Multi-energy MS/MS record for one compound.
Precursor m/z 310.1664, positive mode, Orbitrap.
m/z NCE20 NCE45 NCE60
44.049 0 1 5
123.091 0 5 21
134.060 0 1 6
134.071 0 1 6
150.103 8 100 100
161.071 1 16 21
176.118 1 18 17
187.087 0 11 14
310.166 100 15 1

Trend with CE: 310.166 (C17H20N5O+) dominant early, 150.103 (C8H12N3+) dominant late.
1. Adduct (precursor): [M+H]+
2. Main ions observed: 187.087 C11H11N2O+; 176.118 C10H14N3+; 161.071 C9H9N2O+; 150.103 C8H12N3+
3. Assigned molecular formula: C17H19N5O
4. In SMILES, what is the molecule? Cc1ncnc(N2CCN(c3nc4ccccc4o3)CC2)c1C
